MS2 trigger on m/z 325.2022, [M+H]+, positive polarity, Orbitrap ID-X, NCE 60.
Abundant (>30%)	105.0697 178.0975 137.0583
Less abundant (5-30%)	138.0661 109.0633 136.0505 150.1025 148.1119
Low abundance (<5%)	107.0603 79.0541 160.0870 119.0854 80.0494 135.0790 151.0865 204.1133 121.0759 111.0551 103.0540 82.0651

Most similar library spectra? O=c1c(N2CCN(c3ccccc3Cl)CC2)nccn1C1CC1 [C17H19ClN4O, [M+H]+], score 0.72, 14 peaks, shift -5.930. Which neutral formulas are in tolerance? C19H24N4O (-0.3 ppm), C11H26ClFN8 (-1.2 ppm), C19H32S2 (+1.2 ppm), C11H28N6O3S (+1.7 ppm); 12 CHNOPSFCl formulas within 5 ppm. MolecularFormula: C19H24N4O. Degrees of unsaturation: 10. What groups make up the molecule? tertiary amine; benzene ring; piperazine. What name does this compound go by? 1-cyclopropyl-3-[4-(2-phenylethyl)piperazin-1-yl]-1,2-dihydropyrazin-2-one. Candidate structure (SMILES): c1(N2CCN(CCc3ccccc3)CC2)nccn(C2CC2)c1=O.
